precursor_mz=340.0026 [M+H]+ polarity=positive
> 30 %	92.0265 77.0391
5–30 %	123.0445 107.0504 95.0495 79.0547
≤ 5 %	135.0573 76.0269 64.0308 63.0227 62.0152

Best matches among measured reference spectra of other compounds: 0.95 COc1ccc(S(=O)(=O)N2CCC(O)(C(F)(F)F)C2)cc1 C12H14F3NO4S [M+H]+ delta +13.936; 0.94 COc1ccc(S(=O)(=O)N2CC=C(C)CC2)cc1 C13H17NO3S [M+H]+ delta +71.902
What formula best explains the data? C10H8F3N3O3S2
Top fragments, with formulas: 95.0495 C6H7O+, 79.0547 C6H7+, 77.0391 C6H5+, 63.0227 C5H3+
Substructures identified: methoxy; sulfonamide; benzene ring; trifluoromethyl
Any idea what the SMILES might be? COc1ccc(S(=O)(=O)Nc2nnc(C(F)(F)F)s2)cc1
Which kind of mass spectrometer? Bruker timsTOF Pro 2
Collision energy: 60 eV
CCS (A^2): 166.7
